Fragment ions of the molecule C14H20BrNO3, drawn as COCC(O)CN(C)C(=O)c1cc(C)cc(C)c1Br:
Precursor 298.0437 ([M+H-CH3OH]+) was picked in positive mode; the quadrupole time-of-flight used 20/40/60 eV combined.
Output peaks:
78.0460 (9)
103.0546 (38) "C8H7+"
104.0624 (72) "C8H8+"
182.9816 (40) "C8H8Br+"
210.9757 (100) "C9H8BrO+"
211.9738 (2)
298.0430 (69) "C13H17BrNO2+"
